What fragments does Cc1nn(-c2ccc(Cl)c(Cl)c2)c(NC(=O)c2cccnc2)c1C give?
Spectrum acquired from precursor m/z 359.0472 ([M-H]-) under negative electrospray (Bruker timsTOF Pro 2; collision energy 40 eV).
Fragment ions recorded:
78.034, 41
160.957, 71
252.995, 23
264.982, 16
280.005, 100
323.070, 14
340.029, 17
359.046, 90
